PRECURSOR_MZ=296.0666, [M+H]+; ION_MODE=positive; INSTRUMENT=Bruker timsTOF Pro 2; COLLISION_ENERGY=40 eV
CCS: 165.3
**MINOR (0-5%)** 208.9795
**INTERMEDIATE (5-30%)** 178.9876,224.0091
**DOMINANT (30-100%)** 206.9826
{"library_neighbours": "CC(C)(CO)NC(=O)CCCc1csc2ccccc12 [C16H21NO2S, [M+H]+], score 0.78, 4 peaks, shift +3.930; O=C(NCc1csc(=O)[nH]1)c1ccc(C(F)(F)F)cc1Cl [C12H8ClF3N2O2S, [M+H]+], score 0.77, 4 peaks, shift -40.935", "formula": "C12H13ClF3NO2", "precursor_ion": "C12H14ClF3NO2+", "fragments": "224.0091 C8H6ClF3NO+; 206.9826 C8H3ClF3O+; 178.9876 C7H3ClF3+", "groups": "amide; alcohol; benzene ring; trifluoromethyl; aryl chloride", "smiles": "CC(CCO)NC(=O)c1cc(Cl)cc(C(F)(F)F)c1", "name": "3-chloro-N-[(2R)-4-hydroxybutan-2-yl]-5-(trifluoromethyl)benzamide"}
